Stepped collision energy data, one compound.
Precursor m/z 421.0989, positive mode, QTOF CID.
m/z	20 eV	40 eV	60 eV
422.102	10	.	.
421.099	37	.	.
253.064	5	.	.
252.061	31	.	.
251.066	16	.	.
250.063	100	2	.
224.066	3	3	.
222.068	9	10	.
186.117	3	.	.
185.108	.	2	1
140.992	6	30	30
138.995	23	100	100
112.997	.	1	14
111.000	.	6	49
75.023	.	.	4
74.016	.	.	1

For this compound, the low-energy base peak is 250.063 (C13H13ClNO2+) and the high-energy base peak is 138.995 (C7H4ClO+).
adduct	[M+H]+
fragments	250.063 C13H13ClNO2+; 138.995 C7H4ClO+; 111.000 C6H4Cl+
formula	C20H21ClN2O4S
smiles	CS(=O)(=O)c1ccc(NC(=O)C2CCCN(C(=O)c3ccc(Cl)cc3)C2)cc1
